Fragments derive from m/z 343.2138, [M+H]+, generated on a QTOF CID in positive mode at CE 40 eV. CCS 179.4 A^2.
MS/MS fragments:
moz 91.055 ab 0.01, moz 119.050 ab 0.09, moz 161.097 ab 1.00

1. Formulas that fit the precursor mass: C19H26N4O2 (+2.8 ppm), C14H32FN2O4P (-5.4 ppm), C12H31N4O5P (+9.7 ppm); 33 CHNOPSFCl formulas within 10 ppm
2. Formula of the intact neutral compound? C19H26N4O2
3. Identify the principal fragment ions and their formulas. 161.097 C11H13O+, 119.050 C8H7O+
4. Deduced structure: COC1CC(c2nncn2C)N(Cc2cccc3c2OC(C)(C)C3)C1
